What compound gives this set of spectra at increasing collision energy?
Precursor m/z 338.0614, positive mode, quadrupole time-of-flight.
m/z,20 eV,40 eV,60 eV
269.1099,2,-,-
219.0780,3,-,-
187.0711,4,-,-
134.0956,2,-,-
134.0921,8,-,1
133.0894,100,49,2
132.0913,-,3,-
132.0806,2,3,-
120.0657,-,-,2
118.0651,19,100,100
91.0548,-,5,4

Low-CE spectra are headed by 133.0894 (C9H11N+); high-CE spectra are headed by 118.0651 (C8H8N+).
Q: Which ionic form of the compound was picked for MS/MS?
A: [M+H]+
Q: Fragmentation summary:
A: 133.0894 C9H11N+, 118.0651 C8H8N+
Q: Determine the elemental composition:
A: C16H16ClNO3S
Q: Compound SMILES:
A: COc1cc(S(=O)(=O)N2c3ccccc3CC2C)ccc1Cl
